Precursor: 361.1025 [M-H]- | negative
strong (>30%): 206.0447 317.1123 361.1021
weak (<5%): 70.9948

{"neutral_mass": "362.1100", "candidate_formulas": "C18H19FN2O3S (-0.7 ppm), C13H20ClFN6OS (+1.6 ppm), C26H15FO (-2.5 ppm), C11H25ClFN4O2PS (-2.9 ppm), C15H18ClF3N4O (-6.5 ppm); 118 CHNOPSFCl formulas within 10 ppm", "formula": "C18H19FN2O3S", "fragments": "317.1123 C17H18FN2OS-, 206.0447 C11H9FNS-", "smiles": "Cc1nc(Cc2ccc(F)cc2)sc1C(=O)N1CCCC(C(=O)O)C1", "instrument": "Bruker timsTOF Pro 2", "collision_energy": "20 eV", "ccs": "195.3"}
